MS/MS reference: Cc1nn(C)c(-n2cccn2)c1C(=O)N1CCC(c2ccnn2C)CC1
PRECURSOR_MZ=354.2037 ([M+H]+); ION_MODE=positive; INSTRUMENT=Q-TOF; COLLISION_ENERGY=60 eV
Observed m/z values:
Ion m/z    norm. int. label
--------------------------------
81.045     4          C4H5N2+
93.045     9          C5H5N2+
105.045    6          C6H5N2+
108.056    6          C5H6N3+
117.045    4          C7H5N2+
118.053    6          C7H6N2+
119.052    5
120.057    4          C6H6N3+
122.071    3          C6H8N3+
132.058    7          C7H6N3+
133.040    4          C7H5N2O+
134.072    12         C7H8N3+
144.056    3          C8H6N3+
145.040    4          C8H5N2O+
148.051    7          C7H6N3O+
161.083    7          C8H9N4+
162.067    27         C8H8N3O+
173.046    3          C8H5N4O+
174.055    6
189.077    100        C9H9N4O+
Ion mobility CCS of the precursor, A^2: 186.9
